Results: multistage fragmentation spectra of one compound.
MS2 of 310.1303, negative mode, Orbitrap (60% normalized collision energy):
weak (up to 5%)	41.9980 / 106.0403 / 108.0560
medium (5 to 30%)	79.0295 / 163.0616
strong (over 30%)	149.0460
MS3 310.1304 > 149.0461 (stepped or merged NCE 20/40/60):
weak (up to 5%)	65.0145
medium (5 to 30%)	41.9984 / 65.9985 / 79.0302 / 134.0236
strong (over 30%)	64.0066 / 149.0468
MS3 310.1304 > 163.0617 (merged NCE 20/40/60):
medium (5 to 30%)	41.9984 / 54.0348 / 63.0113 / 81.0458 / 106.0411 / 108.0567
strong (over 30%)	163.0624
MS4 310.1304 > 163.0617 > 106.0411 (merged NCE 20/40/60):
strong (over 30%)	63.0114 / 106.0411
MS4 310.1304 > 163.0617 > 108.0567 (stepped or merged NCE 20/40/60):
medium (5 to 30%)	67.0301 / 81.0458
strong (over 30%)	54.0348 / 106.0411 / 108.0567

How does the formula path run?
C16H16N5O2- -(C10H11NO)-> C6H5N4O-
C16H16N5O2- -(C9H9NO)-> C7H7N4O- -(C2H3NO)-> C5H4N3-
C16H16N5O2- -(C9H9NO)-> C7H7N4O- -(C2HNO)-> C5H6N3-
{"adduct": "[M-H]-", "formula": "C16H17N5O2", "smiles": "Cc1ccc(NC(=O)Cn2cnc3c(cnn3C)c2=O)cc1C"}
